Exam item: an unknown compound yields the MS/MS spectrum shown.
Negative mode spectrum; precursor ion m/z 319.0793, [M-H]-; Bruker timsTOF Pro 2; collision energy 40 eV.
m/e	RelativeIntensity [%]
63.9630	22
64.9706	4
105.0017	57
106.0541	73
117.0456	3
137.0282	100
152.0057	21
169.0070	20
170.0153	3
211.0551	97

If [M-H]- is correct, the neutral compound is 319.0793 + 1.0073 = 320.0866 Da.
Mass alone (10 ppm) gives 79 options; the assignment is C12H20N2O4S2, error +0.4 ppm, RDBE 4.
Fragment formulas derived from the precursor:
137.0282 C4H9O3S-, loss of C8H10N2OS
105.0017 C3H5O2S-, loss of C9H14N2O2S
64.9706 HO2S-, loss of C12H18N2O2S
63.9630 O2S-, loss of C12H19N2O2S
Structural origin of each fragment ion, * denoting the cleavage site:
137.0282 *S(=O)(=O)CC(C)OC
105.0017 *C(C)CS(*)(=O)=O
These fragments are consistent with N-(2-{[dimethyl(oxo)-lambda6-sulfanylidene]amino}phenyl)-2-methoxypropane-1-sulfonamide, C12H20N2O4S2 (COC(C)CS(=O)(=O)Nc1ccccc1N=S(C)(C)=O).
